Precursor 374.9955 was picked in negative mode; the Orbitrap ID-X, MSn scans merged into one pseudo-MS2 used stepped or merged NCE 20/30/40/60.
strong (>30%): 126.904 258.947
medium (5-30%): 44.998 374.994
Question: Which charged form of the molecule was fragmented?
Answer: [M-H]-
Question: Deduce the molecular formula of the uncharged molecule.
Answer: C11H13IN4O3
Question: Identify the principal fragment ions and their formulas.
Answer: 258.947 C6H4IN4-, 126.904 I-
Question: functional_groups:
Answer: alcohol, pyrimidine
Question: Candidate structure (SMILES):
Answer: Nc1ncnc2c1c(I)cn2C1CC(O)C(CO)O1
